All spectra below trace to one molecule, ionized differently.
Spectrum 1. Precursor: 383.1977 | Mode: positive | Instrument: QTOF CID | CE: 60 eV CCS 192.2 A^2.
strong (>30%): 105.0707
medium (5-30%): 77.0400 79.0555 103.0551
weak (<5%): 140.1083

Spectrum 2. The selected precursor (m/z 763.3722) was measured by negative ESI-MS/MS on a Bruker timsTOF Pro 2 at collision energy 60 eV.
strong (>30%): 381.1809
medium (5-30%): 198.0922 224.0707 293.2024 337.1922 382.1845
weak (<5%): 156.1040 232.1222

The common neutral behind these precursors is 382.1904 from 383.1977 as [M+H]+, 382.1897 from 763.3722 as [2M-H]-.
{"formula": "C22H26N2O4", "fragments": "from the [M+H]+ precursor, 105.0707 C8H9+, 103.0551 C8H7+, 79.0555 C6H7+, 77.0400 C6H5+", "name": "3-(1-{1-[(3-methylphenyl)methyl]-2-oxo-1,2-dihydropyridine-3-carbonyl}piperidin-2-yl)propanoic acid", "smiles": "Cc1cccc(Cn2cccc(C(=O)N3CCCCC3CCC(=O)O)c2=O)c1"}
